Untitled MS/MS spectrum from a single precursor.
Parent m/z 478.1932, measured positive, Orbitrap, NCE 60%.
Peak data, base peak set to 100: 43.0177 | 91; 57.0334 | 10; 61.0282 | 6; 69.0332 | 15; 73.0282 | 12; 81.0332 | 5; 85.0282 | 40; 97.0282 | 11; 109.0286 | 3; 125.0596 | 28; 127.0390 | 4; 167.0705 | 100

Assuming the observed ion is [M+NH4]+, M is 478.1932 - 18.0338 = 460.1594 Da.
Candidate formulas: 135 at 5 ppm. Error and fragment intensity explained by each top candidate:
C21H24N4O8 -0.1 ppm, 100%
C17H20F4N8O3 -0.2 ppm, 100%
C21H32O7S2 +0.9 ppm, 100%
C20H28O12 +2.8 ppm, 100%
Tied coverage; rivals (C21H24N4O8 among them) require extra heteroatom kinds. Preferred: C20H28O12, +2.8 ppm, RDBE 7.
Key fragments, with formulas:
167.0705 C9H11O3+, loss of C11H21NO9
125.0596 C7H9O2+, loss of C13H23NO10
97.0282 C5H5O2+, loss of C15H27NO10
85.0282 C4H5O2+, loss of C16H27NO10
73.0282 C3H5O2+, loss of C17H27NO10
69.0332 C4H5O+, loss of C16H27NO11
43.0177 C2H3O+, loss of C18H29NO11
Rough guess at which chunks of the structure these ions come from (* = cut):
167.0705 *Oc1ccc(C(C)=O)cc1OC
125.0596 *Oc1ccc(*)cc1OC
73.0282 *CC(O)C(*)O
The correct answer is Neolloydosin, C20H28O12, SMILES COc1cc(C(C)=O)ccc1OC1OC(COC2OCC(O)C(O)C2O)C(O)C(O)C1O.
The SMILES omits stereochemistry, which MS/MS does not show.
